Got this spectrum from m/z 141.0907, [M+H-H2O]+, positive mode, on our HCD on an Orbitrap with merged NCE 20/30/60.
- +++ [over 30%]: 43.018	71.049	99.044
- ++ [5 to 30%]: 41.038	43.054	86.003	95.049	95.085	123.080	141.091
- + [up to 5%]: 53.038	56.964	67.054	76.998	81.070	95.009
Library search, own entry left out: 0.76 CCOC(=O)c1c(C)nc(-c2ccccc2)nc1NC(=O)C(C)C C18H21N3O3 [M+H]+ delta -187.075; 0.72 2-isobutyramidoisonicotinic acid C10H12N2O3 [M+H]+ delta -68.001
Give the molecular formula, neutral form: C8H14O3
Functional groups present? carboxylic acid
Compound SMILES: CC(CC1CCCO1)C(=O)O
Which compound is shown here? 2-methyl-3-(oxolan-2-yl)propanoic Acid
